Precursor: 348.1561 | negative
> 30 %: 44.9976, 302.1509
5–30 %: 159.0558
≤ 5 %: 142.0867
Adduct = [M+HCOO]-
Candidate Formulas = C13H25ClF3NO (+0.7 ppm), C16H21N3O3 (-1.3 ppm), C9H18FN9O2 (+3.8 ppm); 12 CHNOPSFCl formulas within 5 ppm
Formula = C16H21N3O3
Neutral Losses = CH2O2 (formic acid from the adduct) to 302.1509
Smiles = CCC(C)C(CO)NC(=O)c1nn(C)c(=O)c2ccccc12
Instrument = Orbitrap ID-X
Collision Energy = 15% (normalized)
